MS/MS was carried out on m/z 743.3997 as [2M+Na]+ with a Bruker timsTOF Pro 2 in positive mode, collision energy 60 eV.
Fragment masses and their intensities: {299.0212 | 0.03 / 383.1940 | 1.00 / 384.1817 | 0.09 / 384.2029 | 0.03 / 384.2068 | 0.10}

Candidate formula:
C20H28N2O4
Key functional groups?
amide; tertiary amine; benzene ring; piperidine; morpholine
Top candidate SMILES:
c1cc2c(cc1C(=O)N1CCCC(CN3CCOCC3)C1)OCCCO2
